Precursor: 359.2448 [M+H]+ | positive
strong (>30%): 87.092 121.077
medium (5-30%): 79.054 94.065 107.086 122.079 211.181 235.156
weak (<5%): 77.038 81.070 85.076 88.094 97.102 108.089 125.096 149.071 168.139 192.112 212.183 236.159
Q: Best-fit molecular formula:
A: C20H30N4O2
Q: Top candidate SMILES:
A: O=C(CCC1CCCC1)N1CCN(C(=O)C2CCc3cn[nH]c3C2)CC1
Q: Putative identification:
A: 3-cyclopentyl-1-[4-(4,5,6,7-tetrahydro-1H-indazole-6-carbonyl)piperazin-1-yl]propan-1-one
Q: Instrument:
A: Bruker timsTOF Pro 2
Q: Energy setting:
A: 40 eV
Q: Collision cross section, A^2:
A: 184.9
